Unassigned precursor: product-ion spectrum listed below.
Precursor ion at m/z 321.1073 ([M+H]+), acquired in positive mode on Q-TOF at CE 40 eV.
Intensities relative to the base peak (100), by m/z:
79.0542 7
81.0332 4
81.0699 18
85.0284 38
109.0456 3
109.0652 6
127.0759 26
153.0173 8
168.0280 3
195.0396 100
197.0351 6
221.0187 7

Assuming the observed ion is [M+H]+, M is 321.1073 - 1.0073 = 320.1000 Da.
Mass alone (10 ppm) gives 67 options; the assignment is C16H17FN2O2S, error +1.7 ppm, RDBE 9.
Diagnostic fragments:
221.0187 C10H6FN2OS+, loss of C6H12O
195.0396 C9H8FN2S+, loss of C7H10O2
127.0759 C7H11O2+, loss of C9H7FN2S
109.0652 C7H9O+, loss of C9H9FN2OS
85.0284 C4H5O2+, loss of C12H13FN2S
81.0699 C6H9+, loss of C10H9FN2O2S
79.0542 C6H7+, loss of C10H11FN2O2S
Identity: N-[4-(3-fluorophenyl)-1,3-thiazol-2-yl]-3-(oxolan-2-yl)propanamide, C16H17FN2O2S, structure O=C(CCC1CCCO1)Nc1nc(-c2cccc(F)c2)cs1.
Isomers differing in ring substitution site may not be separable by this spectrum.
